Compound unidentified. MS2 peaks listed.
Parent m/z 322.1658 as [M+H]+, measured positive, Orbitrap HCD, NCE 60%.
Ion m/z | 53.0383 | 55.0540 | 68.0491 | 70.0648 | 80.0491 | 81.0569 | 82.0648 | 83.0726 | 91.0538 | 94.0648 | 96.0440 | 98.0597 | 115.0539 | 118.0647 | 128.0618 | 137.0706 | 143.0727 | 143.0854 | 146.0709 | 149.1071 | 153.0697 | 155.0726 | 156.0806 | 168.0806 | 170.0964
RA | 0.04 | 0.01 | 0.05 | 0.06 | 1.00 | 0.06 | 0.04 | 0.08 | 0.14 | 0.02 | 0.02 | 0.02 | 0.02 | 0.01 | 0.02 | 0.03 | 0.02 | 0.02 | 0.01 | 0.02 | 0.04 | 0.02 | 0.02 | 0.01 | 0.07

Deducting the [M+H]+ adduct from the precursor gives 322.1658 - 1.0073 = 321.1585 Da.
Within 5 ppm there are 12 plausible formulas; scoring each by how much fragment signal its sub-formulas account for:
C18H19N5O -1.4 ppm, 100%
C10H21ClFN9 -2.3 ppm, 96%
C15H20FN5O2 -4.9 ppm, 100%
Tied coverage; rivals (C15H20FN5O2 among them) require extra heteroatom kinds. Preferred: C18H19N5O, -1.4 ppm, RDBE 12.
Product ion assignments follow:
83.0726 C5H9N+, loss of C13H11N4O
82.0648 C5H8N+, loss of C13H12N4O
81.0569 C5H7N+, loss of C13H13N4O
80.0491 C5H6N+, loss of C13H14N4O
70.0648 C4H8N+, loss of C14H12N4O; pyrrolinium (proline/pyrrolidine immonium)
68.0491 C4H6N+, loss of C14H14N4O
53.0383 C4H5+, loss of C14H15N5O
Fragment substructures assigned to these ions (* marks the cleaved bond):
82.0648 *Cn1cccc1
81.0569 *Cn1cccc1
80.0491 *Cn1cccc1
70.0648 *C1CCN(*)C1
Confirmed: c1cccn1CC(=O)N1CCC(n2cc(-c3ccccc3)nn2)C1 (C18H19N5O).
